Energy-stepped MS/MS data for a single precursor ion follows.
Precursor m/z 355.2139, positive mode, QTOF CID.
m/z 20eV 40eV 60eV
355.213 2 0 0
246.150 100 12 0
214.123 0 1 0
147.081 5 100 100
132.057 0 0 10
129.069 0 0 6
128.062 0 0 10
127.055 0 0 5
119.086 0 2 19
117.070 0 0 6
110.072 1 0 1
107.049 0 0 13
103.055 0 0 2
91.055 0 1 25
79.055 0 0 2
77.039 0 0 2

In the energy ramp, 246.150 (C15H20NO2+) starts as the base peak and 147.081 (C10H11O+) ends as it.
Q: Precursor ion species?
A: [M+H]+
Q: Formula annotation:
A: C20H26N4O2
Q: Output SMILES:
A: COC1CC(c2nnc3n2CCC3)N(CCc2ccc3c(c2)CCO3)C1
